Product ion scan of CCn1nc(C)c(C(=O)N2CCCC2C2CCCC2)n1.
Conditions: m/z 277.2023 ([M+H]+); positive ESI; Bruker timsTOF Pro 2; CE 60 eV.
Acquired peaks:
**Major** 110.035, 138.067
**Minor** 69.009, 79.055, 81.070
CCS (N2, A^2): 167.3
